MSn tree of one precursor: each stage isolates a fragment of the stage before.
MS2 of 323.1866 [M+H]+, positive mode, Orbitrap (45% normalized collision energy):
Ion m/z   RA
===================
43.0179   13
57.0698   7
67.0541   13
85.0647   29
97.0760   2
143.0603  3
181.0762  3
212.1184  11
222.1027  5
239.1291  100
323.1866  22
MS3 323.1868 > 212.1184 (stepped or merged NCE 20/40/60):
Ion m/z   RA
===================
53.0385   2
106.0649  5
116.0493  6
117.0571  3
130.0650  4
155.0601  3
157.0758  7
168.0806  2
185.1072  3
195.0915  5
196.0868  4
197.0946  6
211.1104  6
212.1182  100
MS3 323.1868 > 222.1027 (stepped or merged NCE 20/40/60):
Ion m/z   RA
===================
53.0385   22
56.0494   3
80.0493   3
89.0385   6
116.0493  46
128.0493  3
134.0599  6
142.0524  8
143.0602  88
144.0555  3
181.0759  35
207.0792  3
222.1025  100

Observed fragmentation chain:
C19H23N4O+ -(C6H9NO)-> C13H14N3+
C19H23N4O+ -(C5H11NO)-> C14H12N3+
What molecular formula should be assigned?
C19H22N4O
Candidate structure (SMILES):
Cc1nc2c(-c3ccccc3)cnn2c(NCC2CCCO2)c1C
